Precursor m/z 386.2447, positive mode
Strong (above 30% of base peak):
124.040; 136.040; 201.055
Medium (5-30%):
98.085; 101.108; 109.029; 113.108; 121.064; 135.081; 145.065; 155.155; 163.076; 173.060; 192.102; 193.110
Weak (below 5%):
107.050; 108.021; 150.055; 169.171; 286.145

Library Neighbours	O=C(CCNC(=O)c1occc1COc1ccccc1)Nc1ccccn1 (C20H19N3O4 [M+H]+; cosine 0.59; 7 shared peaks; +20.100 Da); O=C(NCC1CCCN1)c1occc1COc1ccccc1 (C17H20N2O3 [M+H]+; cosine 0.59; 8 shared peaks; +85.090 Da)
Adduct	[M+H]+
Formula	C22H31N3O3
Fragments	201.055 C12H9O3+, 155.155 C9H19N2+, 136.040 C7H6NO2+, 124.040 C6H6NO2+, 109.029 C6H5O2+
Groups	amide; tertiary amine; benzene ring; piperazine; furan
Smiles	CC(C)C(CNC(=O)c1occc1COc1ccccc1)N1CCN(C)CC1
Name	N-[3-methyl-2-(4-methylpiperazin-1-yl)butyl]-3-(phenoxymethyl)furan-2-carboxamide
Instrument	Bruker timsTOF Pro 2
Collision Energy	40 eV
Ccs	192.7
